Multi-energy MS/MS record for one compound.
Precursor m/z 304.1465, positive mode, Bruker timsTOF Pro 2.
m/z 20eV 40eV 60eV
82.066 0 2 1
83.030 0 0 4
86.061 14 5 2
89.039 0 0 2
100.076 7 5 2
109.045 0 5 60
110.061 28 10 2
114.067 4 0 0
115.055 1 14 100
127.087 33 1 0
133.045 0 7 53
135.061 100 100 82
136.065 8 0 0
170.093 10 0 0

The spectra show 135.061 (C9H8F+) as the strongest signal at low energy, with 115.055 (C9H7+) taking its place at high energy.
1. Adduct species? [M+H]+
2. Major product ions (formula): 135.061 C9H8F+; 133.045 C9H6F+; 127.087 C6H11N2O+; 115.055 C9H7+; 109.045 C7H6F+; 86.061 C4H8NO+
3. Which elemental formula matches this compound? C16H18FN3O2
4. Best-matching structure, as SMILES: CCc1onc(C)c1NC(=O)NC1CCc2cc(F)ccc21
5. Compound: 3-(5-ethyl-3-methyl-1,2-oxazol-4-yl)-1-(5-fluoro-2,3-dihydro-1H-inden-1-yl)urea
